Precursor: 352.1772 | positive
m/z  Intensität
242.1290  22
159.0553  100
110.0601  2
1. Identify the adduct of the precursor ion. [M+H]+
2. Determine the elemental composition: C19H21N5O2
3. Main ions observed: 242.1290 C14H16N3O+, 159.0553 C9H7N2O+
4. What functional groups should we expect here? amide, pyridine, piperidine, imidazole
5. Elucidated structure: Cc1ccc(OC2CCCN(C(=O)c3c(C)nc4ccccn34)C2)nn1
6. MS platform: Orbitrap ID-X
7. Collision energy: 30% (normalized)
